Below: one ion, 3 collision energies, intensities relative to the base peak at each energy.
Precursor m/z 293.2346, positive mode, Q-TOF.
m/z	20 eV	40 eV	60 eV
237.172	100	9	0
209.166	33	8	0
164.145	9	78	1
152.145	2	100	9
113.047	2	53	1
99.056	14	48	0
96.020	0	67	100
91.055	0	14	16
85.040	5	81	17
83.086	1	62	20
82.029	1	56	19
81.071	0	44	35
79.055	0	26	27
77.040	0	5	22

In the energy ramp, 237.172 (C12H21N4O+) starts as the base peak and 96.020 (C3H2N3O+) ends as it.
Which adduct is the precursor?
[M+H]+
What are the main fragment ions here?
237.172 C12H21N4O+, 152.145 C10H18N+, 113.047 C3H5N4O+, 96.020 C3H2N3O+, 83.086 C6H11+, 82.029 C4H4NO+, 81.071 C6H9+, 79.055 C6H7+
From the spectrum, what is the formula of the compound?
C16H28N4O
Structure, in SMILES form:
CC1(CNC(=O)c2cn(C(C)(C)C)nn2)CCCCCC1
